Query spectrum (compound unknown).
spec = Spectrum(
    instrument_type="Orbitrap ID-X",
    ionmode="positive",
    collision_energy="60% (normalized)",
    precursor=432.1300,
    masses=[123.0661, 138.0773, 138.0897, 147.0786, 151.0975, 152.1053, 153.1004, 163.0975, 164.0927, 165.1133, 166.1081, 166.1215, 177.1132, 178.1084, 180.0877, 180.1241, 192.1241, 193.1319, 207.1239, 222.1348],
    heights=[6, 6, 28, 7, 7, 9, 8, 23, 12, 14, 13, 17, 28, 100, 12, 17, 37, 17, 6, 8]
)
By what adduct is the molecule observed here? [M+H]+
Molecular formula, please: C17H20F3N5O3S
Putative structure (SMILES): CN(C)c1nc(N2CCOCC2)ncc1NS(=O)(=O)c1cccc(C(F)(F)F)c1
